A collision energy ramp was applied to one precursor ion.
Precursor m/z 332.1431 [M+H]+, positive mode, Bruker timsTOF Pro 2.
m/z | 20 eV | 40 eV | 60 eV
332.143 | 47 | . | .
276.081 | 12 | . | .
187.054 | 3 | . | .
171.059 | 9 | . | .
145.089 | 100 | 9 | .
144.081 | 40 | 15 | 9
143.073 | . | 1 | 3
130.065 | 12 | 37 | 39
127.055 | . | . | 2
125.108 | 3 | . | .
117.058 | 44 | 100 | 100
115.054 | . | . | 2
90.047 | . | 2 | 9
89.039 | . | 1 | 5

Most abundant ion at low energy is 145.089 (C10H11N+); at high energy it is 117.058 (C8H7N+).
Assign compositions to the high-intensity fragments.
276.081 C13H14N3O2S+; 145.089 C10H11N+; 144.081 C10H10N+; 130.065 C9H8N+; 117.058 C8H7N+
Molecular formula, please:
C17H21N3O2S
Proposed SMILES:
c12ccccc1C1(CC1)CN2S(=O)(=O)c1cn(C(C)CC)cn1
